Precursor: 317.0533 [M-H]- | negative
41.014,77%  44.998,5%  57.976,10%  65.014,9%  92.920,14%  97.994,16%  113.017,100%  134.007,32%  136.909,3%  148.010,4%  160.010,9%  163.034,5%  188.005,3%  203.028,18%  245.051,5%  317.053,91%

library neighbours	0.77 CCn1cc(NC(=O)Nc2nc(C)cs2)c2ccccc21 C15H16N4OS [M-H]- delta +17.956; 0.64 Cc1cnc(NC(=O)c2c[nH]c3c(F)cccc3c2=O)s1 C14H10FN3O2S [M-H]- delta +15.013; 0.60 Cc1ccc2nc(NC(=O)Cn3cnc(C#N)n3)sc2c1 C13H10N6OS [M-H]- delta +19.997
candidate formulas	C14H14N4OS2 (-1.0 ppm), C12H18Cl2F2O3 (+1.5 ppm), C11H18ClF2O4P (+2.0 ppm); 40 CHNOPSFCl formulas within 5 ppm
formula	C14H14N4OS2
precursor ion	C14H13N4OS2-
groups	amide; benzene ring; thiazole
smiles	Cc1csc(NC(=O)CN(C)c2nc3ccccc3s2)n1
instrument	Orbitrap ID-X, MSn scans merged into one pseudo-MS2
collision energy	NCE 20/30/40/60 merged
